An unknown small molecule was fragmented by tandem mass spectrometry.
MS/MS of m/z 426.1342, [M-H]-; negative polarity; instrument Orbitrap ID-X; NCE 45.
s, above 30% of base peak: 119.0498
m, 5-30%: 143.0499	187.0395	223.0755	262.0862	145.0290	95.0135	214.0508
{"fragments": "187.0395 C11H7O3-, 143.0499 C10H7O-, 119.0498 C8H7O-", "formula": "C26H21NO5", "rdbe": "17", "groups": "amide, ketone, phenol, benzene ring", "smiles": "O=C(C=Cc1ccc(O)cc1)C(C(=O)C=Cc1ccc(O)cc1)C(=O)Nc1ccccc1", "name": "CMC2.24"}
